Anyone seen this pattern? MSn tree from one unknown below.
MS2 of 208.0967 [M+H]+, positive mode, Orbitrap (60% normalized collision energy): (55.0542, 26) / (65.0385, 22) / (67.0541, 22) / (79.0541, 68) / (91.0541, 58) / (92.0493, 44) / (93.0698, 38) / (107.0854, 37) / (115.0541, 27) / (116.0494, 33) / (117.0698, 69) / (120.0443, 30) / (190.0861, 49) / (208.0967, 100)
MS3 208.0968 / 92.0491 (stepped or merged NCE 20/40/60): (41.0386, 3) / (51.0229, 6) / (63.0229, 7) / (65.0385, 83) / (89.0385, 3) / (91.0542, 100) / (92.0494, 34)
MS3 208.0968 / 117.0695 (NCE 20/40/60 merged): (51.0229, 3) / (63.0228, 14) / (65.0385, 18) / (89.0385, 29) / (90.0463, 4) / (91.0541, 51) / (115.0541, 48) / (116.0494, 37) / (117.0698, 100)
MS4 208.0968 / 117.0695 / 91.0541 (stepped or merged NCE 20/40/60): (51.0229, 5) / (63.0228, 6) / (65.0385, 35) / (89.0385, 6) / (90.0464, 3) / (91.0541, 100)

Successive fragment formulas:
C11H14NO3+, minus C5H8O3 gives C6H6N+
- Composition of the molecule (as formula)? C11H13NO3
- Connectivity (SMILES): O=C(O)c1cc2c([nH]c1=O)CCCCC2
